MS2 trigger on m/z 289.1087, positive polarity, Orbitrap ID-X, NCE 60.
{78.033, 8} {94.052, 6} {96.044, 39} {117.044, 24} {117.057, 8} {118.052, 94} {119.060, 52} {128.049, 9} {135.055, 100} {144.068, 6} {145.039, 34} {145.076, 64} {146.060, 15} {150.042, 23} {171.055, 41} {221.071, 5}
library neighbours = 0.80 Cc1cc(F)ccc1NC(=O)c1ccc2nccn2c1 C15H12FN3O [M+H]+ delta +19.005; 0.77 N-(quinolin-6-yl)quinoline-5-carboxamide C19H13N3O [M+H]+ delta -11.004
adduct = [M+H]+
candidate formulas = C11H17ClF4N2 (-0.7 ppm), C17H12N4O (+1.1 ppm), C9H13F5N4O (+1.6 ppm), C11H19F3O3S (+2.5 ppm), C14H13FN4O2 (-2.9 ppm); 19 CHNOPSFCl formulas within 5 ppm
formula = C17H12N4O
rdbe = 14
smiles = O=C(Nc1cnc2ccccc2c1)c1ccc2nccn2c1
